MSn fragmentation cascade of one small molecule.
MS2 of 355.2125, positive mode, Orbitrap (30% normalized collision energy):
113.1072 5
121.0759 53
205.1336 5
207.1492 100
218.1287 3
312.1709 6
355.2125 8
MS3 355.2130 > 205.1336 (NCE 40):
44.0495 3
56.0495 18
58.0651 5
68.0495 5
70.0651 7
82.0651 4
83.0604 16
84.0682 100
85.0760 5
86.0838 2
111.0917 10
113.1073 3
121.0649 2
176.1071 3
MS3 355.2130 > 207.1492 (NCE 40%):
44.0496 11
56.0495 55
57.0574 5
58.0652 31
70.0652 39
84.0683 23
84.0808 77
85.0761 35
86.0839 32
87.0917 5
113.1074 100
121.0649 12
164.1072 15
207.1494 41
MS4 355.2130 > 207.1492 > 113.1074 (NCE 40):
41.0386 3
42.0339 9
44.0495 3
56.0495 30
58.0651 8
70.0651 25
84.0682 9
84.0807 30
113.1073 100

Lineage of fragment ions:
C20H27N4O2+ -(C8H10N2O)-> C12H17N2O+
C20H27N4O2+ -(C8H8N2O)-> C12H19N2O+ -(C6H6O)-> C6H13N2+
1. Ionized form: [M+H]+
2. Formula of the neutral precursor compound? C20H26N4O2
3. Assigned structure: O=C(C1CCc2[nH]ncc2C1)N1CCN(CCOc2ccccc2)CC1
